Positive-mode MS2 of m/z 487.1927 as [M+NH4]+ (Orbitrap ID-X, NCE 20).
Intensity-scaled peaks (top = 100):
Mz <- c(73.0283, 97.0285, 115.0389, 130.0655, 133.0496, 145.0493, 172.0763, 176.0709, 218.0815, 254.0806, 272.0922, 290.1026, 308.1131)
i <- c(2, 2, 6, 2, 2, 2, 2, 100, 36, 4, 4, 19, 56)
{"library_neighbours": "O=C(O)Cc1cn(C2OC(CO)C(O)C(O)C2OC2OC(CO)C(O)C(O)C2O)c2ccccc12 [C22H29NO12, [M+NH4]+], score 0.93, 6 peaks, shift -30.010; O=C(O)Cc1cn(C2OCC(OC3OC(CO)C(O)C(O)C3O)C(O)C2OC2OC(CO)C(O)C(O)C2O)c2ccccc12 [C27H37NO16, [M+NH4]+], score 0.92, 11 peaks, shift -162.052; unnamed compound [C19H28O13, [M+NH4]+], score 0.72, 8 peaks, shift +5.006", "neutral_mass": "469.1584", "candidate_formulas": "C15H32Cl2F2N5O3P (+0.2 ppm), C21H27NO11 (+1.0 ppm), C14H24F5N5O7 (-1.5 ppm), C13H32ClN5O9S (-4.4 ppm), C23H24F5N3S (-4.8 ppm); 140 CHNOPSFCl formulas within 5 ppm", "formula": "C21H27NO11", "smiles": "c1c(CC(=O)O)c2ccccc2n1C1OCC(O)C(O)C1OC1OC(CO)C(O)C(O)C1O"}
